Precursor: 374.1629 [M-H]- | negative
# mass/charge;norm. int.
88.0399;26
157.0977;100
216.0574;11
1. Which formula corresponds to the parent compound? C18H22FN5O3
2. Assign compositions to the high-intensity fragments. 216.0574 C11H7FN3O-; 157.0977 C7H13N2O2-; 88.0399 C3H6NO2-
3. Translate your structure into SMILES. C1CN(C(=O)NCc2ccc(-n3ccnc3)c(F)c2)CCN1C(=O)COC
4. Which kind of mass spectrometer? Orbitrap ID-X
5. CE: 30% (normalized)
